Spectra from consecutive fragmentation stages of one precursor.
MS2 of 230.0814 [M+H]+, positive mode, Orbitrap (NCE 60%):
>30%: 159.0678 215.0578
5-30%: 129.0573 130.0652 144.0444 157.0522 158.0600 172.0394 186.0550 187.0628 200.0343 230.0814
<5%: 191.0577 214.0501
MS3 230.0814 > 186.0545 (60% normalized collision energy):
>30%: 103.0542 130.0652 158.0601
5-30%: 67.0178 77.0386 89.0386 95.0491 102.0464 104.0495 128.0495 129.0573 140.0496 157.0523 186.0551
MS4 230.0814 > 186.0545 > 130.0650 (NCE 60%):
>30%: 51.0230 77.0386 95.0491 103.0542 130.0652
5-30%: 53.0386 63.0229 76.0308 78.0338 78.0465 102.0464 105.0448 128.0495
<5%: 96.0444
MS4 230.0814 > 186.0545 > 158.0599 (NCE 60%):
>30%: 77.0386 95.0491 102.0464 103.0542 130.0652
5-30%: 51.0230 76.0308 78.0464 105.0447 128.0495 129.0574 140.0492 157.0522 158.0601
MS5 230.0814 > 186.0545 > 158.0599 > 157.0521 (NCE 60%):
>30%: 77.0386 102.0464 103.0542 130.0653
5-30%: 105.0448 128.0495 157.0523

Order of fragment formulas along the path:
C13H12NO3+ -(C2H4O)-> C11H8NO2+ -(C2O2)-> C9H8N+
C13H12NO3+ -(C2H4O)-> C11H8NO2+ -(CO)-> C10H8NO+ -(H)-> C10H7NO+
{"formula": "C13H11NO3", "name": "Evolitrine", "smiles": "COc1ccc2c(OC)c3ccoc3nc2c1"}
